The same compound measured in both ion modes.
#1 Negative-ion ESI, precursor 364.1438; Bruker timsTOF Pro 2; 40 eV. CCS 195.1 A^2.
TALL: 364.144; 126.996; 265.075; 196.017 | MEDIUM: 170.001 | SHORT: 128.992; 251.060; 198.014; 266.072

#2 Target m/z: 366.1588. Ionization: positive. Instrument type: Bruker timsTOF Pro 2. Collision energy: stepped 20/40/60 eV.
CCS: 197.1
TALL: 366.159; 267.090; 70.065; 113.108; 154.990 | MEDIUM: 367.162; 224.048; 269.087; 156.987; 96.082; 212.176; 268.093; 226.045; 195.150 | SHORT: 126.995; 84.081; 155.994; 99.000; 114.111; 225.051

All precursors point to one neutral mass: 365.1511 from 364.1438 as [M-H]-, 365.1515 from 366.1588 as [M+H]+.
FORMULA: C18H24ClN3O3
FRAGMENTS: from the [M-H]- precursor, 265.075 C13H14ClN2O2-, 196.017 C9H7ClNO2-, 170.001 C7H5ClNO2-, 126.996 C6H4ClO-
SMILES: C1(NC(=O)c2cc(Cl)ccc2O)CCN(CC(=O)N2CCCC2)CC1
